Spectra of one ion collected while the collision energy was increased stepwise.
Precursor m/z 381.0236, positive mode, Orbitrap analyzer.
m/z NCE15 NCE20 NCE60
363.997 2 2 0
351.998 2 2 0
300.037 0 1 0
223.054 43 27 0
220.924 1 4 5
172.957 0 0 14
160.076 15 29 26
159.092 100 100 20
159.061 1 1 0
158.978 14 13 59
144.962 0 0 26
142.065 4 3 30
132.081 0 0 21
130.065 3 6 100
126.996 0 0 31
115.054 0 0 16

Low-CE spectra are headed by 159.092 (C10H11N2+); high-CE spectra are headed by 130.065 (C9H8N+).
Adduct	[M+H]+
Fragments	223.054 C10H11N2O2S+; 159.092 C10H11N2+; 158.978 C5H4ClN2S+; 142.065 C10H8N+; 132.081 C9H10N+; 130.065 C9H8N+; 115.054 C9H7+
Formula	C15H13ClN4O2S2
Smiles	NCCc1cn(S(=O)(=O)c2c(Cl)nc3sccn23)c2ccccc12
